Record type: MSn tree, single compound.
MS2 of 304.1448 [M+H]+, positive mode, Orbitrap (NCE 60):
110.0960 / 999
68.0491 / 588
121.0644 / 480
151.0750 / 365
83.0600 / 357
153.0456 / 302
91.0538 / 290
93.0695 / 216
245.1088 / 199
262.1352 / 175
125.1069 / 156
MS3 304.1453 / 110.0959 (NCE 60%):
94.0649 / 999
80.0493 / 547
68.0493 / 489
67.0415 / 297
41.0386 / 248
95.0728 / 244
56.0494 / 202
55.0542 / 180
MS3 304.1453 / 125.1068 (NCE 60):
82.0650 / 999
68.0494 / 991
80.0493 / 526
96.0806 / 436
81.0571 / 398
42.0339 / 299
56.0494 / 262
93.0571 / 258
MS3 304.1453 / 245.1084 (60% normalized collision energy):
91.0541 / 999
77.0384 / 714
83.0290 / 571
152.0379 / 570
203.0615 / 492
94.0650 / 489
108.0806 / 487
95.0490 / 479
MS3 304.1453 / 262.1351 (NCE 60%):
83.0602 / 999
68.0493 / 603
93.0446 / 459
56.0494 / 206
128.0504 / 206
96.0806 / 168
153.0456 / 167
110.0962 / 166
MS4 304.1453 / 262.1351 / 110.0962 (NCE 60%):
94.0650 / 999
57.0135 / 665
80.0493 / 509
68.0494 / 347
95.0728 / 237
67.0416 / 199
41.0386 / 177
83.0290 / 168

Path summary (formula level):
C16H19FN3O2+, minus C9H7FN2O2 gives C7H12N+
C16H19FN3O2+, minus C9H6FNO2 gives C7H13N2+
C16H19FN3O2+, minus C2H5NO gives C14H14FN2O+
C16H19FN3O2+, minus C2H2O gives C14H17FN3O+, minus C7H5FN2O gives C7H12N+
Best-fit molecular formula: C16H18FN3O2. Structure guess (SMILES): N1(C(C)=O)CC2CC(C)N(c3nc4ccc(F)cc4o3)C2C1. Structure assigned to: 1-[1-(6-fluoro-1,3-benzoxazol-2-yl)-2-methyl-octahydropyrrolo[2,3-c]pyrrol-5-yl]ethan-1-one.
